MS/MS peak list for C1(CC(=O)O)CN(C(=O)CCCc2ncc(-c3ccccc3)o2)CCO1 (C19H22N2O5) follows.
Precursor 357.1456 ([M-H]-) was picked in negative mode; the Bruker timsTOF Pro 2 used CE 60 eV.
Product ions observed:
77.040:37 / 102.035:29 / 103.056:367 / 116.050:27 / 117.054:20 / 130.065:84 / 144.045:190 / 157.053:326 / 158.062:999 / 186.093:27
Collision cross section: 185.4
